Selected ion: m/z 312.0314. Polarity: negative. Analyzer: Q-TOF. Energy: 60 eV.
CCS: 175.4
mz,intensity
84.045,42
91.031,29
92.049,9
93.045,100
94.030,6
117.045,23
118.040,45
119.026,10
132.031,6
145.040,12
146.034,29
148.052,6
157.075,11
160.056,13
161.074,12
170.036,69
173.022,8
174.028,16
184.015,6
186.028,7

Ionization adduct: [M-H]-
Proposed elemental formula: C13H13Cl2N3O2
Index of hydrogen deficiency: 8
State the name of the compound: 2-cyclopropaneamido-N-(3,3-dichloroprop-2-en-1-yl)pyridine-4-carboxamide
Assigned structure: O=C(NCC=C(Cl)Cl)c1ccnc(NC(=O)C2CC2)c1
